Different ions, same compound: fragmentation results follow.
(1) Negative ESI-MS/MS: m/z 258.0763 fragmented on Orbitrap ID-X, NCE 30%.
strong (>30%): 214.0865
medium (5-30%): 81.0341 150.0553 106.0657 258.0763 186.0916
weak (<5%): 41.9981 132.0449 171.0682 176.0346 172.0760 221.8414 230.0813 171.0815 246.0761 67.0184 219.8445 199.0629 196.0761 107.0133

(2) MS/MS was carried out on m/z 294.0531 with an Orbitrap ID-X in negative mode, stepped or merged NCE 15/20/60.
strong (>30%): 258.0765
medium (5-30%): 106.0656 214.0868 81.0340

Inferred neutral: 259.0836 from 258.0763 as [M-H]-, 259.0837 from 294.0531 as [M+Cl]-
formula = C14H13NO4
fragments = from the [M-H]- precursor, 214.0865 C13H12NO2-; 186.0916 C12H12NO-; 150.0553 C8H8NO2-; 106.0657 C7H8N-; 81.0341 C5H5O-
smiles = O=C(O)c1ccc(NC(=O)c2ccoc2C)cc1C
